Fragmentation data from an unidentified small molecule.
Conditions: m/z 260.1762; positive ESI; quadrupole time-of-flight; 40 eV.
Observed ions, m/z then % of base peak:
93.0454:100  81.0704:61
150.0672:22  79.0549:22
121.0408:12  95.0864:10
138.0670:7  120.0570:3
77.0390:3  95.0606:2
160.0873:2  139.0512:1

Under [M+H]+, neutral M equals 260.1762 - 1.0073 = 259.1689 Da.
Formula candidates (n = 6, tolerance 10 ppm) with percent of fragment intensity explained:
C15H21N3O +1.8 ppm, 99%
C12H22FN3O2 -2.6 ppm, 39%
C13H26NO2P -4.6 ppm, 96%
C14H26ClNO -5.3 ppm, 88%
C8H18FN9 +7.7 ppm, 93%
Best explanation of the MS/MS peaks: C15H21N3O (+1.8 ppm, RDBE 7).
Fragment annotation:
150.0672 C7H8N3O+, loss of C8H14
138.0670 C6H8N3O+, loss of C9H14
121.0408 C6H5N2O+, loss of C9H17N
120.0570 C6H6N3+, loss of C9H16O
95.0864 C7H11+, loss of C8H11N3O
93.0454 C5H5N2+, loss of C10H17NO
81.0704 C6H9+, loss of C9H13N3O
79.0549 C6H7+, loss of C9H15N3O
Pieces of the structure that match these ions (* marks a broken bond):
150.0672 *CN(*)C(=O)c1ccnc(C)n1
138.0670 *N(*)C(=O)c1ccnc(C)n1
121.0408 *C(=O)c1ccnc(C)n1
95.0864 *CC1CCCCC1*
All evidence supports C15H21N3O with the connectivity Cc1nccc(C(=O)N2CCCC3CCCCC32)n1.
